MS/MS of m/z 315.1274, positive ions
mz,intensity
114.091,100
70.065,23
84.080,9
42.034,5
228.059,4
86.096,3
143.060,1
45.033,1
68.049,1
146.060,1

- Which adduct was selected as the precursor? [M+H]+
- Based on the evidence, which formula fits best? C16H18N4OS
- Peak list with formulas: 228.059 C12H10N3S+, 114.091 C6H12NO+, 84.080 C5H10N+, 70.065 C4H8N+, 42.034 C2H4N+
- Which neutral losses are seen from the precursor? C4H9NO (morpholine) to 228.059
- Structure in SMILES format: c1ccc2c(c1)ccc1nnc(SCCN3CCOCC3)n12
- Identified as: 2-(4-morpholinyl)ethyl [1,2,4]triazolo[4,3-a]quinolin-1-yl sulfide
- MS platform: Orbitrap ID-X
- Which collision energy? NCE 60
